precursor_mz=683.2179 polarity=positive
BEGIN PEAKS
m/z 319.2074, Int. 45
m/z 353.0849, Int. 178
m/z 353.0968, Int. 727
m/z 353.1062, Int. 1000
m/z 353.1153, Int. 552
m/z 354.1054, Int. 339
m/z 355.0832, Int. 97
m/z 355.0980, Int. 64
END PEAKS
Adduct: [2M+Na]+
Formula: C16H18N4O2S
Instrument: Bruker timsTOF Pro 2
Collision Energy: 20 eV
Ccs: 260.1
